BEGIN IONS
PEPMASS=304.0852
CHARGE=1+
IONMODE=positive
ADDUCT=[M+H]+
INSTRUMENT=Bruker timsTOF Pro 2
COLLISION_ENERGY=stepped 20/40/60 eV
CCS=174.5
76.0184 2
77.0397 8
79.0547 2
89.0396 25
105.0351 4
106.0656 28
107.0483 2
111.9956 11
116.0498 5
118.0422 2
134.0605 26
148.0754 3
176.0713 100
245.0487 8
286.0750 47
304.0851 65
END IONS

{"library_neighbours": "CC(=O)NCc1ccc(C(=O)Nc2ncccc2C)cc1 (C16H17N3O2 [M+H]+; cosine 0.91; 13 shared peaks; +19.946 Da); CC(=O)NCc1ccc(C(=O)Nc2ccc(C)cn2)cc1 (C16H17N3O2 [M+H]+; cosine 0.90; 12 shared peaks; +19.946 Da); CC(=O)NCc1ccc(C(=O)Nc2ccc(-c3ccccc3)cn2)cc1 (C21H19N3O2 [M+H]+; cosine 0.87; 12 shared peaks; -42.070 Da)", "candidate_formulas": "C15H14ClN3O2 (+1.5 ppm), C11H12F3N5S (+4.5 ppm), C10H14FN5O3S (-7.3 ppm); 50 CHNOPSFCl formulas within 10 ppm", "formula": "C15H14ClN3O2", "fragments": "286.0750 C15H13ClN3O+; 176.0713 C10H10NO2+; 134.0605 C8H8NO+; 106.0656 C7H8N+; 89.0396 C7H5+", "diagnostic_ions": "105.0351 = benzoyl, 77.0397 = phenyl", "rdbe": "10", "groups": "amide; benzene ring; pyridine; aryl chloride", "name": "N-(5-chloropyridin-2-yl)-4-(acetamidomethyl)benzamide", "smiles": "CC(=O)NCc1ccc(C(=O)Nc2ccc(Cl)cn2)cc1"}
